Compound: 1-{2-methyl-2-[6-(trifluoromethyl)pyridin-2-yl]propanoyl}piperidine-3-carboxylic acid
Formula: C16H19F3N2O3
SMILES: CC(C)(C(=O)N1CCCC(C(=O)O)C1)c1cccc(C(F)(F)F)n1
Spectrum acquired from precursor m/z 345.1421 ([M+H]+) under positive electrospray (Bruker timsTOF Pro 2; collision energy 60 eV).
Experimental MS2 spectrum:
91.054 <8>
117.058 <14> <C8H7N+>
118.065 <26> <C8H8N+>
121.045 <3>
128.049 <4> <C9H6N+>
141.052 <3>
148.056 <14> <C9H7FN+>
153.039 <12> <C8H5F2N+>
167.055 <11>
168.062 <100> <C9H8F2N+>
188.069 <33> <C9H9F3N+>
